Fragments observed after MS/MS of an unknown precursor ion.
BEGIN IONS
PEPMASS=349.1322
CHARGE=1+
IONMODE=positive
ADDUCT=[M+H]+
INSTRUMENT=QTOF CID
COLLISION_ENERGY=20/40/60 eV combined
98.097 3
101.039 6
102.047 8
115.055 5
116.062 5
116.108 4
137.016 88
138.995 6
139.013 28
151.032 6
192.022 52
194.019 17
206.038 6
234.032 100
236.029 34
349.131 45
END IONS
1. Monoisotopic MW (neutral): 348.1241
2. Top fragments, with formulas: 234.032 C12H9ClNO2+, 206.038 C11H9ClNO+, 192.022 C10H7ClNO+, 116.108 C6H14NO+, 98.097 C6H12N+
3. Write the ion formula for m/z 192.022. C10H7ClNO+
4. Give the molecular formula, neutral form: C18H21ClN2O3
5. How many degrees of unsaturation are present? 9
6. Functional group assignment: amide; benzene ring; morpholine; aryl chloride
7. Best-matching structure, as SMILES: CC1CN(C(=O)CCc2ncc(-c3ccccc3Cl)o2)CC(C)O1
8. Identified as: 3-[5-(2-chlorophenyl)-1,3-oxazol-2-yl]-1-(2,6-dimethylmorpholin-4-yl)propan-1-one
